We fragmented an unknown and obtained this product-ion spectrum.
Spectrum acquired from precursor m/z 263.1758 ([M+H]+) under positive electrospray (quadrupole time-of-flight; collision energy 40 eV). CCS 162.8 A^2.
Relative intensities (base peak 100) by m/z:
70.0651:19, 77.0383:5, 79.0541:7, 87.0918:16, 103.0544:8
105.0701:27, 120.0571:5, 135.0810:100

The [M+H]+ assignment implies a neutral mass of 263.1758 - 1.0073 = 262.1685 Da.
Exam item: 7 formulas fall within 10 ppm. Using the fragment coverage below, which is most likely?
C8H22N8S -1.1 ppm, 22%
C15H22N2O2 +1.5 ppm, 100%
C10H23ClN6 +4.8 ppm, 72%
C8H19FN8O +7.4 ppm, 79%
Final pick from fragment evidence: C15H22N2O2, at +1.5 ppm, RDBE 6.
Interpretation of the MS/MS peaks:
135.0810 C9H11O+, loss of C6H12N2O
120.0571 C8H8O+, loss of C7H15N2O
105.0701 C8H9+, loss of C7H14N2O2
103.0544 C8H7+, loss of C7H16N2O2
87.0918 C4H11N2+, loss of C11H12O2
79.0541 C6H7+, loss of C9H16N2O2
77.0383 C6H5+, loss of C9H18N2O2; phenyl
70.0651 C4H8N+, loss of C11H15NO2; pyrrolinium (proline/pyrrolidine immonium)
Fragment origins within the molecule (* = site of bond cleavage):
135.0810 *C(C)c1ccc(OC)cc1
105.0701 *c1ccc(C(*)C)cc1
103.0544 *c1ccc(C(*)C)cc1
87.0918 *N1CCC(N)C1
Final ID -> COc1ccc(C(C)CC(=O)N2CCC(N)C2)cc1 | C15H22N2O2
